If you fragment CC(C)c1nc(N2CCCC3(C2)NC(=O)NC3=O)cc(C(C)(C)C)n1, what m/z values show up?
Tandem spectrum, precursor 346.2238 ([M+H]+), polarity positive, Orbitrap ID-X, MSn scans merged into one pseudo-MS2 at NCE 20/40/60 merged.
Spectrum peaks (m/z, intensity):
[54.034, 8%]
[68.049, 6%]
[80.049, 4%]
[162.115, 9%]
[175.061, 5%]
[176.118, 26%]
[178.134, 5%]
[190.134, 50%]
[191.142, 31%]
[192.149, 10%]
[204.150, 4%]
[206.165, 42%]
[257.140, 4%]
[259.192, 7%]
[285.171, 12%]
[314.161, 6%]
[316.177, 24%]
[330.192, 100%]
[331.200, 14%]
[346.223, 12%]
